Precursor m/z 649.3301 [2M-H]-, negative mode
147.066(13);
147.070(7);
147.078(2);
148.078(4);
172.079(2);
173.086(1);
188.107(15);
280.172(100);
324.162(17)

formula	C20H23NO3
fragments	324.162 C20H22NO3-; 280.172 C19H22NO-; 147.070 C9H9NO-
smiles	CC(C)C(c1ccccc1)N(C)C(=O)c1cccc(CC(=O)O)c1
instrument	Bruker timsTOF Pro 2
collision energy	20/40/60 eV combined
ccs	250.2
